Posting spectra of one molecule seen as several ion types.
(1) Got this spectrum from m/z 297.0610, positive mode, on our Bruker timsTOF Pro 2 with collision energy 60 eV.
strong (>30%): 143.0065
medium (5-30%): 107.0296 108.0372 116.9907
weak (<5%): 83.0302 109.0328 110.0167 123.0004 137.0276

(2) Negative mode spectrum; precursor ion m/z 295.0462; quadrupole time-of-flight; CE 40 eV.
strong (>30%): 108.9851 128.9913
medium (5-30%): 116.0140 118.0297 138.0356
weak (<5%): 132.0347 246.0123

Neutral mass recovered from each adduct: 296.0537 from 297.0610 as [M+H]+; 296.0535 from 295.0462 as [M-H]-.
Deduce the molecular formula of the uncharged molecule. C14H11ClF2N2O
Note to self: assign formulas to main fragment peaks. from the [M+H]+ precursor, 108.0372 C7H5F+, 107.0296 C7H4F+
Give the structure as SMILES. NC(=O)c1ccc(NCc2ccc(Cl)c(F)c2)cc1F
